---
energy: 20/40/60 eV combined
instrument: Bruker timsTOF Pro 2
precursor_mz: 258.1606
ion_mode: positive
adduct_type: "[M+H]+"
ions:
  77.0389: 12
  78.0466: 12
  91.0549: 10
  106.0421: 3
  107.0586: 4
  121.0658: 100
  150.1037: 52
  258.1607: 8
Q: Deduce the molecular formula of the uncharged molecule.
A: C15H19N3O
Q: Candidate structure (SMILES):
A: COc1ccc(CN(C)c2nc(C)cc(C)n2)cc1
